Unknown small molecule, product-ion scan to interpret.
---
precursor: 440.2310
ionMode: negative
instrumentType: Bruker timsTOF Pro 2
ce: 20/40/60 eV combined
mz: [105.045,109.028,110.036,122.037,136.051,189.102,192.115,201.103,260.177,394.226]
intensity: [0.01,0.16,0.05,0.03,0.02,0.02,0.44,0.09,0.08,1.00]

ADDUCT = [M+HCOO]-
NEUTRAL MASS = 395.2321
FRAGMENTS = 394.226 C22H28N5O2-, 260.177 C15H22N3O-, 201.103 C12H13N2O-, 192.115 C10H14N3O-, 110.036 C4H4N3O-
NEUTRAL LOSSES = CH2O2 (formic acid from the adduct) to 394.226
FORMULA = C22H29N5O2
GROUPS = amide, aniline nitrogen, pyridine, piperidine
SMILES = O=C(NCc1cccnc1)C1CCN(c2cncc(OCC3CCCC3)n2)CC1
